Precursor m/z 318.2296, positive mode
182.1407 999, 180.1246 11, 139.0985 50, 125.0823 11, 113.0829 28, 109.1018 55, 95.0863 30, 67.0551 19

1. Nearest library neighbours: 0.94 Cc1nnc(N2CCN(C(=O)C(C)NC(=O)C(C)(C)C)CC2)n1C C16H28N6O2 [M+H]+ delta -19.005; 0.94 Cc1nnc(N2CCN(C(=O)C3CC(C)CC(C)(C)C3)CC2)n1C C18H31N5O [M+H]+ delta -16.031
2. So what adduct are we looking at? [M+H]+
3. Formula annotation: C17H27N5O
4. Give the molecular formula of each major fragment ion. 182.1407 C8H16N5+, 139.0985 C6H11N4+, 109.1018 C8H13+
5. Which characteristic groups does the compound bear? amide; piperazine
6. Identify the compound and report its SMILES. Cc1nnc(N2CCN(C(=O)CC3CC4CCC3C4)CC2)n1C
7. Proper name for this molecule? 2-{bicyclo[2.2.1]heptan-2-yl}-1-[4-(4,5-dimethyl-4H-1,2,4-triazol-3-yl)piperazin-1-yl]ethan-1-one
8. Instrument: Bruker timsTOF Pro 2
9. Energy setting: 40 eV
10. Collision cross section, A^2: 176.1
